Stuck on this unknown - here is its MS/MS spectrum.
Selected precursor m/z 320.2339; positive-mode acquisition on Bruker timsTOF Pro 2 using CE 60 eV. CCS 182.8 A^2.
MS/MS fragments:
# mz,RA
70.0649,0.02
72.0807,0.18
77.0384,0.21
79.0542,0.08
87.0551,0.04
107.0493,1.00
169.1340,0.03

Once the [M+H]+ adduct is accounted for, M = 320.2339 - 1.0073 = 319.2266 Da.
Formula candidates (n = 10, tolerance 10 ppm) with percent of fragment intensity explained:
C18H29N3O2 +2.0 ppm, 100%
C13H30ClN7 +4.7 ppm, 81%
C13H27F2N7 -9.3 ppm, 87%
Record: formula C18H29N3O2; mass accuracy +2.0 ppm; RDBE 6; chosen by fragment support.
Peak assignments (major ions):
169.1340 C9H17N2O+, loss of C9H13NO
107.0493 C7H7O+, loss of C11H23N3O
79.0542 C6H7+, loss of C12H23N3O2
77.0384 C6H5+, loss of C12H25N3O2; phenyl
72.0807 C4H10N+, loss of C14H20N2O2
Fragment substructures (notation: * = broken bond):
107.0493 *Cc1cccc(O)c1
79.0542 *c1cccc(*)c1
77.0384 *c1cccc(*)c1
72.0807 *CCN(C)C
The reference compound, CN(C)CCN(Cc1cccc(O)c1)C(=O)NCC1CCCC1, has the formula C18H29N3O2.
